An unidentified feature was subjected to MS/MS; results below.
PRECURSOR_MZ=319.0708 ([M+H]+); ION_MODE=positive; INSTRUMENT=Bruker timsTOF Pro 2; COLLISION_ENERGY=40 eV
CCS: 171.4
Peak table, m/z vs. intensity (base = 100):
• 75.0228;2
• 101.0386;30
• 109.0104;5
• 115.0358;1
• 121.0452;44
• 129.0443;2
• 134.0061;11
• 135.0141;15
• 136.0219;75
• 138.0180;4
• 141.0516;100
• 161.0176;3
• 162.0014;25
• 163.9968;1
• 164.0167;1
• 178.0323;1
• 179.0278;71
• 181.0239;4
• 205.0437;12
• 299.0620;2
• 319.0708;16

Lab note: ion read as [M+H]+, so M = 319.0708 - 1.0073 = 318.0635 Da.
Elemental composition C16H12F2N2OS (-1.0 ppm, RDBE 11), picked from 83 formulas within 10 ppm.
Observed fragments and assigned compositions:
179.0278 C8H7N2OS+, loss of C8H6F2
162.0014 C8H4NOS+, loss of C8H9F2N
141.0516 C8H7F2+, loss of C8H6N2OS
136.0219 C7H6NS+, loss of C9H7F2NO
135.0141 C7H5NS+, loss of C9H8F2NO
121.0452 C8H6F+, loss of C8H7FN2OS
101.0386 C8H5+, loss of C8H8F2N2OS
Assigned: N-[1-(2,6-difluorophenyl)ethyl]-1,3-benzothiazole-6-carboxamide / C16H12F2N2OS / CC(NC(=O)c1ccc2ncsc2c1)c1c(F)cccc1F
